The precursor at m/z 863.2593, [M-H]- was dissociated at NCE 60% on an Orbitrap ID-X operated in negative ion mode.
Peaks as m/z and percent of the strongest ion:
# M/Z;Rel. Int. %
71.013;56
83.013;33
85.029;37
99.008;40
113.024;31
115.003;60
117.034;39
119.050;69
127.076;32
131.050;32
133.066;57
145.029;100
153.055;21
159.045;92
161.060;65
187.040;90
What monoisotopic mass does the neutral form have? 864.2688. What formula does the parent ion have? C40H47O21-. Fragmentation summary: 187.040 C11H7O3-, 159.045 C10H7O2-, 145.029 C9H5O2-. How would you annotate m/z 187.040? C11H7O3-. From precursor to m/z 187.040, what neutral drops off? C29H40O18. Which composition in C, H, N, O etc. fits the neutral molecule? C40H48O21. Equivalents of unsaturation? 17. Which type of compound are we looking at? Organic acids and derivatives > Carboxylic acids and derivatives > Pentacarboxylic acids and derivatives. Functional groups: carboxylic acid, ester, lactone, phenol, alcohol, glycoside, benzene ring. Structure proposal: CC(C)CC1(C(=O)OCc2ccc(OC3OC(CO)C(O)C(O)C3O)cc2)CC(=O)OC(C(=O)O)CC(=O)OCC2OC(O1)C(OC(=O)C=Cc1ccc(O)cc1)C(O)C2O.
